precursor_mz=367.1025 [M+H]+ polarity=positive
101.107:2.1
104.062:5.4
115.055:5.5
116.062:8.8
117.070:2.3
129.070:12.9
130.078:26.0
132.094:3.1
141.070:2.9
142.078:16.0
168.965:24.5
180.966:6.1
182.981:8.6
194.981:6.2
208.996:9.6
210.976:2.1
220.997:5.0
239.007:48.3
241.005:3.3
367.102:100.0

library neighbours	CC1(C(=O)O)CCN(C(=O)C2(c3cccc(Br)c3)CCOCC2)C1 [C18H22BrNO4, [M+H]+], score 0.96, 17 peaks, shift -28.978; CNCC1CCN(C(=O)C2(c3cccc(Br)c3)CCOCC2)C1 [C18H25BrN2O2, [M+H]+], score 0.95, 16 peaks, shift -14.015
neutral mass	366.0943
formula	C17H23BrN2O2
smiles	NCC1CCN(C(=O)C2(c3cccc(Br)c3)CCOCC2)C1
instrument	Bruker timsTOF Pro 2
collision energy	20/40/60 eV combined
ccs	175.0
